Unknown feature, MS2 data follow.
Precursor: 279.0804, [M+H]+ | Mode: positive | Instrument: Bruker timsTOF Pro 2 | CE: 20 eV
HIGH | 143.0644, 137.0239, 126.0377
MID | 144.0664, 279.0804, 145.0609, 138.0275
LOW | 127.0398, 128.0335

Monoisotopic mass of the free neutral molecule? 278.0725. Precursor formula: C13H15N2O3S+. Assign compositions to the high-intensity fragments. 143.0644 C6H11N2S+; 137.0239 C7H5O3+; 126.0377 C6H8NS+. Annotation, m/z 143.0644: C6H11N2S+. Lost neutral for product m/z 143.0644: C7H4O3. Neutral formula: C13H14N2O3S. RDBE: 8. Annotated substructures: amide; phenol; benzene ring; thiazole. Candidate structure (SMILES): CCc1cnc(CNC(=O)c2ccc(O)cc2O)s1.
